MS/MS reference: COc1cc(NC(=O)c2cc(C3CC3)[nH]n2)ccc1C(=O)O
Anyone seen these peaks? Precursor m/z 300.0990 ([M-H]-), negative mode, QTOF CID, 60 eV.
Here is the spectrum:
(65.016, 68) C3HN2- / (66.035, 23) / (107.038, 999) C6H5NO- / (107.062, 139) C6H7N2- / (122.060, 84) C7H8NO- / (131.038, 83) C8H5NO- / (134.025, 200) C7H4NO2- / (159.021, 87) / (199.038, 87) / (240.078, 45) C13H10N3O2-
Collision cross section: 175.2
